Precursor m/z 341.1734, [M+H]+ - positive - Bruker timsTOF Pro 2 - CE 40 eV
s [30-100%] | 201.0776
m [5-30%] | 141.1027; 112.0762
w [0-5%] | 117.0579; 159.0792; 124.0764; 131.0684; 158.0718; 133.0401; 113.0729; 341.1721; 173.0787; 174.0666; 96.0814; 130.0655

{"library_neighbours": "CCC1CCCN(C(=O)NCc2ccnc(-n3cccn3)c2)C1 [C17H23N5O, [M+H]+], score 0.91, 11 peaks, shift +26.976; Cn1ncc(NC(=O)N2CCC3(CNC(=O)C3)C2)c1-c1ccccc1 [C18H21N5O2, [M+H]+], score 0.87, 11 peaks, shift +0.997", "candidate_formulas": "C17H20N6O2 (+4.0 ppm), C16H24N2O6 (+7.9 ppm), C19H29FS2 (-9.8 ppm); 46 CHNOPSFCl formulas within 10 ppm", "formula": "C17H20N6O2", "fragments": "201.0776 C10H9N4O+; 141.1027 C7H13N2O+; 124.0764 C7H10NO+; 112.0762 C6H10NO+", "smiles": "O=C1CC2(CCN(C(=O)NCc3ccnc(-n4cccn4)c3)C2)CN1", "name": "8-oxo-N-{[2-(1H-pyrazol-1-yl)pyridin-4-yl]methyl}-2,7-diazaspiro[4.4]nonane-2-carboxamide"}
